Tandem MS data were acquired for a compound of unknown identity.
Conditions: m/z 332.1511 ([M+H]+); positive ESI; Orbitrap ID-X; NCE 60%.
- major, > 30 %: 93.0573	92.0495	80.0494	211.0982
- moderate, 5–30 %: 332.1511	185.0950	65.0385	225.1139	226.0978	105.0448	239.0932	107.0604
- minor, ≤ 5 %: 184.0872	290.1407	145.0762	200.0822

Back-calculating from [M+H]+, 332.1511 - 1.0073 yields a neutral mass of 331.1438 Da.
At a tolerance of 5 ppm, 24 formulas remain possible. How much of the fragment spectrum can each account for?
C11H19ClFN9 +0.7 ppm, 97%
C19H17N5O +1.6 ppm, 100%
C16H18FN5O2 -1.9 ppm, 99%
C15H22FNO6 +2.1 ppm, 82%
C17H22N3O2P -3.4 ppm, 81%
Fragment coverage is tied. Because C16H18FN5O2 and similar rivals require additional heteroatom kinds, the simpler C19H17N5O is chosen (+1.6 ppm; RDBE 14).
The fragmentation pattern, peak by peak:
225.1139 C13H13N4+, loss of C6H5NO
211.0982 C12H11N4+, loss of C7H7NO
93.0573 C6H7N+, loss of C13H11N4O
92.0495 C6H6N+, loss of C13H12N4O
80.0494 C5H6N+, loss of C14H12N4O
This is 4-METHYL-2-(PYRIDIN-3-YL)-8-[(PYRIDIN-4-YL)METHYL]-5H,6H,7H,8H-PYRIDO[2,3-D]PYRIMIDIN-7-ONE (C19H17N5O): c1ccc(-c2nc(C)c3c(n2)N(Cc2ccncc2)C(=O)CC3)cn1
